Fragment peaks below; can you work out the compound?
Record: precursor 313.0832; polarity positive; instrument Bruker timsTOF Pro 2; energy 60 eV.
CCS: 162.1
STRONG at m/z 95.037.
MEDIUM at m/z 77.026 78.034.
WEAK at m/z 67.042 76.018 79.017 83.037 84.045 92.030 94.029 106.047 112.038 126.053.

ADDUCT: [M+H]+
FORMULA: C11H15F3N2O3S
SMILES: CCOc1ccc(S(=O)(=O)N(CC)CC(F)(F)F)cn1
